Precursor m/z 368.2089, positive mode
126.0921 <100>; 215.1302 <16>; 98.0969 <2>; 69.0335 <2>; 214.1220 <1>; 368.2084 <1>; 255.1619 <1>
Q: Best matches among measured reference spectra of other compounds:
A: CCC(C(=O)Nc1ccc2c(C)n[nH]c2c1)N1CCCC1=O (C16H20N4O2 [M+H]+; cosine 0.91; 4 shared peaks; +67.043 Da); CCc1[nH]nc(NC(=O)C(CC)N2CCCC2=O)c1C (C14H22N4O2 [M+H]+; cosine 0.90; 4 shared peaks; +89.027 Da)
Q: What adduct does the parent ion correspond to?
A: [M+H]+
Q: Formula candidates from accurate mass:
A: C17H26FN5O3 (-0.9 ppm), C20H25N5O2 (+2.2 ppm), C19H30ClN3O2 (-2.8 ppm), C17H29N5O2S (-7.0 ppm), C25H25N3 (-8.8 ppm); 34 CHNOPSFCl formulas within 10 ppm
Q: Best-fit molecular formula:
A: C20H25N5O2
Q: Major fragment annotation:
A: 215.1302 C12H15N4+; 126.0921 C7H12NO+
Q: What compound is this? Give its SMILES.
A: CCC(C(=O)N1CCn2c(Cc3ccccc3)nnc2C1)N1CCCC1=O
Q: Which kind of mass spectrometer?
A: Bruker timsTOF Pro 2
Q: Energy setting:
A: 40 eV
Q: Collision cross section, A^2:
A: 185.3
